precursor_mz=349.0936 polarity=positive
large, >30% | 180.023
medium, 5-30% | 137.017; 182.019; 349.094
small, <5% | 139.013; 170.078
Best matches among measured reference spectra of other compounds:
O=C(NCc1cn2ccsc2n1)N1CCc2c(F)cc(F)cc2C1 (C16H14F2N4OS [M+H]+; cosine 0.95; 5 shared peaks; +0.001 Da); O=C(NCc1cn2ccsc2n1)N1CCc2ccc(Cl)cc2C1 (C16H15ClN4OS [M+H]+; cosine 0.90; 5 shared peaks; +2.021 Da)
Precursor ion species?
[M+H]+
Computed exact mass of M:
348.0856
Q: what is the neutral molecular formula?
C16H14F2N4OS
Give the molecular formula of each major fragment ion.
180.023 C7H6N3OS+; 170.078 C9H10F2N+; 137.017 C6H5N2S+
Propose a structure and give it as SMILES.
O=C(NCc1cn2ccsc2n1)N1CCc2c(F)ccc(F)c2C1
MS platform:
Bruker timsTOF Pro 2
Which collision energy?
20 eV
Collision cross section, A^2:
181.1
